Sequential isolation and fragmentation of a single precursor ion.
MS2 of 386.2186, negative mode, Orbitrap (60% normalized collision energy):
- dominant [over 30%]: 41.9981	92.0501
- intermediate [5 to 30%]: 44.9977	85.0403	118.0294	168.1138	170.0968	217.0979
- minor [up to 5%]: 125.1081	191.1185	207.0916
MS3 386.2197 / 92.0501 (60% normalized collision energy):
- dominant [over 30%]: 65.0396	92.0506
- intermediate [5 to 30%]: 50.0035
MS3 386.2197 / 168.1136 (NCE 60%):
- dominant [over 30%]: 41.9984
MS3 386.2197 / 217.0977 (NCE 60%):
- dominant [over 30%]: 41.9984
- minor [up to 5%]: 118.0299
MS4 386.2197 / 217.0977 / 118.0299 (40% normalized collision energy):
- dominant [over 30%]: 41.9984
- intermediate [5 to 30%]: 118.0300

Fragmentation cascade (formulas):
C20H28N5O3-, minus C14H22N4O3 gives C6H6N-
C20H28N5O3-, minus C12H14N2O2 gives C8H14N3O-
C20H28N5O3-, minus C8H15N3O gives C12H13N2O2-, minus C5H9NO gives C7H4NO-
Question: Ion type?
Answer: [M-H]-
Question: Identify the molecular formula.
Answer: C20H29N5O3
Question: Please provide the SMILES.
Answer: CC(C)(C)NC(=O)c1cccc(NC(=O)N2CCC(N3CCNC3=O)CC2)c1
